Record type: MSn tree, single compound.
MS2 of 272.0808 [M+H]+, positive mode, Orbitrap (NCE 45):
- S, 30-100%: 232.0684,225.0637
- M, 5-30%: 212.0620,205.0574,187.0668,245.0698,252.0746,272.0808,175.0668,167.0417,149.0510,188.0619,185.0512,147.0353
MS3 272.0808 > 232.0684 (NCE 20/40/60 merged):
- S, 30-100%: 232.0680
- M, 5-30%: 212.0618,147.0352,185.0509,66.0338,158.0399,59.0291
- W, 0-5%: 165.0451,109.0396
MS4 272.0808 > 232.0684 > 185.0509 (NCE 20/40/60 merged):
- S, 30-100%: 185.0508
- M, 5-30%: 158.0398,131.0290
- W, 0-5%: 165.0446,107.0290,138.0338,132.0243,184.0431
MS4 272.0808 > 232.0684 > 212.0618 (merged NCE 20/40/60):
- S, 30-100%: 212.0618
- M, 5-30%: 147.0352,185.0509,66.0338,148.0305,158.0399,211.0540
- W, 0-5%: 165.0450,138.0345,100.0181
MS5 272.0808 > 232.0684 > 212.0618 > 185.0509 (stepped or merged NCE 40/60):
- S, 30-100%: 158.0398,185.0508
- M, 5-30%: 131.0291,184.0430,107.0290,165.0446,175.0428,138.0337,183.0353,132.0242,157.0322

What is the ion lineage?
C12H10F4N3+ -(F2H2)-> C12H8F2N3+ -(CH2FN)-> C11H6FN2+
C12H10F4N3+ -(F2H2)-> C12H8F2N3+ -(FH)-> C12H7FN3+ -(CHN)-> C11H6FN2+
Molecular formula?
C12H9F4N3
Structure, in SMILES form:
Fc1ccc2ncnc(NC3CC3C(F)(F)F)c2c1
Identity:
6-fluoro-N-[(1R,2R)-2-(trifluoromethyl)cyclopropyl]quinazolin-4-amine
